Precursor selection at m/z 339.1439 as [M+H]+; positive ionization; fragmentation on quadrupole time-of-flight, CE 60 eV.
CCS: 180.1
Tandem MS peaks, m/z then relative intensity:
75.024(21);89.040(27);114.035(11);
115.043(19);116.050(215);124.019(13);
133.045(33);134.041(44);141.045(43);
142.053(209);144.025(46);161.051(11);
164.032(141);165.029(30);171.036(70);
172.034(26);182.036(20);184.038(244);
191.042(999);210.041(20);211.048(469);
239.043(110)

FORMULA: C16H17F3N4O
GROUPS: amide, primary amine, benzene ring, piperidine, pyrazole, trifluoromethyl
SMILES: c1ccc(-n2nccc2C(F)(F)F)cc1C(=O)N1CCCC(N)C1
